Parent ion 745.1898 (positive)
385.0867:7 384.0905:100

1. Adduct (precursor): [2M+Na]+
2. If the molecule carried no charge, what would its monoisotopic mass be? 361.0993
3. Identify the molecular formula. C18H17ClFN3O2
4. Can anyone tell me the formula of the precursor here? C36H34Cl2F2N6NaO4+
5. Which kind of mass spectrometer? Bruker timsTOF Pro 2
6. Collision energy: 40 eV
7. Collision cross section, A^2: 243.0
